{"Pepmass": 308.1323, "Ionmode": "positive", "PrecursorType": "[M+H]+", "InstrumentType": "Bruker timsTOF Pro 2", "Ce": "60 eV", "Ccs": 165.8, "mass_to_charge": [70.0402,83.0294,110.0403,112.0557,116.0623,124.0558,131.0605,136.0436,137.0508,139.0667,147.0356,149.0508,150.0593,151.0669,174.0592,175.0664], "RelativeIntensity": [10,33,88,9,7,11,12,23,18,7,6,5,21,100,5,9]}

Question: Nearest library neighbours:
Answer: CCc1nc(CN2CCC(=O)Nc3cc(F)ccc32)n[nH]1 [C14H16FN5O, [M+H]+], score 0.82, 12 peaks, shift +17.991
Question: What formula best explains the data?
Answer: C14H15F2N5O
Question: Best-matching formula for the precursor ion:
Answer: C14H16F2N5O+
Question: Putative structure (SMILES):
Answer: O=C1CCN(Cc2ncnn2CCF)c2ccc(F)cc2N1
Question: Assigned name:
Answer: 8-fluoro-5-{[1-(2-fluoroethyl)-1H-1,2,4-triazol-5-yl]methyl}-2,3,4,5-tetrahydro-1H-1,5-benzodiazepin-2-one
